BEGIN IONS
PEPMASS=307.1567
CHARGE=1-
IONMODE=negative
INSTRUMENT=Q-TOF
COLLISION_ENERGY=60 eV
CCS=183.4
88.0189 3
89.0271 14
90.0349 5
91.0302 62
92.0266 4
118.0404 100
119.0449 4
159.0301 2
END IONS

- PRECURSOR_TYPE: [M-H]-
- MONOISOTOPIC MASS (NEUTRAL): 308.1637
- Write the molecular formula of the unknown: C18H20N4O
- 2D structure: CCc1ccc(C(C)(C)NC(=O)c2ccc3nncn3c2)cc1
